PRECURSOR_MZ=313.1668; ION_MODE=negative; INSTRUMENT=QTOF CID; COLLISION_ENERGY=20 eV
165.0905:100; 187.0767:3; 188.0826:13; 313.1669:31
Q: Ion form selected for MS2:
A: [M-H]-
Q: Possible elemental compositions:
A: C17H22N4O2 (-0.6 ppm), C9H26N6O4S (+1.4 ppm), C10H27FN6S2 (+5.8 ppm); 28 CHNOPSFCl formulas within 10 ppm
Q: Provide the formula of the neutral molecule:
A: C17H22N4O2
Q: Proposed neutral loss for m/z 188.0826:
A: C7H11NO
Q: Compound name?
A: 4-({[5-(cyclopentylmethyl)-1,3,4-oxadiazol-2-yl]amino}methyl)-N-methylbenzamide
Q: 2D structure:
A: C1CCCC1Cc1nnc(NCc2ccc(C(=O)NC)cc2)o1
